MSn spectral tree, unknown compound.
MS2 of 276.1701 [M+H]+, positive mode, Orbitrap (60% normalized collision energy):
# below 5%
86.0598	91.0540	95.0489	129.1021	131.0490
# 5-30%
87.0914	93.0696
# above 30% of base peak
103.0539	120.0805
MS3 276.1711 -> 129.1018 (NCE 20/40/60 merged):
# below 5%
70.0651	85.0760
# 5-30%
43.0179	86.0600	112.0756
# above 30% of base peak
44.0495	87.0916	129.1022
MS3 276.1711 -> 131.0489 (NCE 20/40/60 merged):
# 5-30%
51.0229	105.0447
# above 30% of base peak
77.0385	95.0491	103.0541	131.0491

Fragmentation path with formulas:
C15H22N3O2+ -(C9H9NO)-> C6H13N2O+
C15H22N3O2+ -(C6H15N3O)-> C9H7O+
So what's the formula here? C15H21N3O2
SMILES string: CC(=O)N1CCN(C(=O)C(N)Cc2ccccc2)CC1
